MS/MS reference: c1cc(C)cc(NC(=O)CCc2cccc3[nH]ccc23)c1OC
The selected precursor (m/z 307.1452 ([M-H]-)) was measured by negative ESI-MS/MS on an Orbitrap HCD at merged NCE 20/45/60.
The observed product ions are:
41.003 55 C2HO-
121.053 524 C7H7NO-
122.060 293 C7H8NO-
136.076 71 C8H10NO-
142.065 41 C10H8N-
170.060 333 C11H8NO-
184.076 53
307.145 999 C19H19N2O2-
